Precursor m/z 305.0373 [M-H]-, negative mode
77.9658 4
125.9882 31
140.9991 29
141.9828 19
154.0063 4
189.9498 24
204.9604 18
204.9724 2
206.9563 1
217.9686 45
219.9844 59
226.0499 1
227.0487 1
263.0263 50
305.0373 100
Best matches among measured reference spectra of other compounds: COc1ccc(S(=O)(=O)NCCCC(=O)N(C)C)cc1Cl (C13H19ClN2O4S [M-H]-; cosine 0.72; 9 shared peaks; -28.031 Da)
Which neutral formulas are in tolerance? C19H11ClO2 (-0.6 ppm), C11H15ClN2O4S (+1.5 ppm), C17H10ClF3 (+7.4 ppm); 82 CHNOPSFCl formulas within 10 ppm
Neutral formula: C11H15ClN2O4S
Any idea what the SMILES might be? COc1ccc(S(=O)(=O)NCCNC(C)=O)cc1Cl
MS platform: Bruker timsTOF Pro 2
Which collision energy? 20/40/60 eV combined
CCS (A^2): 170.2
